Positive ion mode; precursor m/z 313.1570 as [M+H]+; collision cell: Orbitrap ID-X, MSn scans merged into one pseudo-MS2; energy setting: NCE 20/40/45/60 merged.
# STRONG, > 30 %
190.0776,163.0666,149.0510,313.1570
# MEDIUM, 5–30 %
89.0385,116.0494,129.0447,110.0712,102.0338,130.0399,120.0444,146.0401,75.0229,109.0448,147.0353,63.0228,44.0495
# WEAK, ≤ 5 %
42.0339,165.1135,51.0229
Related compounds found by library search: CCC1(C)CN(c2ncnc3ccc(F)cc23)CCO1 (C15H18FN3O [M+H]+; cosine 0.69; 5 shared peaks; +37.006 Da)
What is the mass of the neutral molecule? 312.1499
What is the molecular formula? C16H17FN6
Peak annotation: 190.0776 C10H9FN3+; 149.0510 C8H6FN2+; 130.0399 C7H4N3+; 129.0447 C8H5N2+; 110.0712 C5H8N3+
Characteristic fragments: 109.0448 = fluorobenzyl
Annotated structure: C1CN(c2cnn(C)c2)CCN1c1ncnc2c(F)cccc12
